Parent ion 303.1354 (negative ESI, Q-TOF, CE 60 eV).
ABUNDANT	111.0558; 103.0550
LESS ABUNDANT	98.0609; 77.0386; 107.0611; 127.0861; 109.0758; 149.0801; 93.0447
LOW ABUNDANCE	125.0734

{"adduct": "[M-H]-", "formula": "C16H20N2O4", "smiles": "CC1(C)C(=O)NCCN1C(=O)CCc1ccccc1C(=O)O"}
